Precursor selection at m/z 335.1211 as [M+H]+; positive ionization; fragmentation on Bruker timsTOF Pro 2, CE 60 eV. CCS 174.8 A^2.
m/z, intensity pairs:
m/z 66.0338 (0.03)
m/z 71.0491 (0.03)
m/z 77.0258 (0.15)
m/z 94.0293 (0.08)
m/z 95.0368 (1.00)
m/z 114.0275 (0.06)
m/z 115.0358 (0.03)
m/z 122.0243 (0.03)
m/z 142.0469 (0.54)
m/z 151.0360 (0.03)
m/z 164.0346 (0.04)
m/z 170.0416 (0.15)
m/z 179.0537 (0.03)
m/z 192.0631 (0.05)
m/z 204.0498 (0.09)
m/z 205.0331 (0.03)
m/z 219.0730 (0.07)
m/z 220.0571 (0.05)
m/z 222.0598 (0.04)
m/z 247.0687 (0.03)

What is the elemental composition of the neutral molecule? C17H16F2N2O3
Candidate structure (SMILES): CN(C(=O)c1ccnc(OC2CCOC2)c1)c1ccc(F)c(F)c1
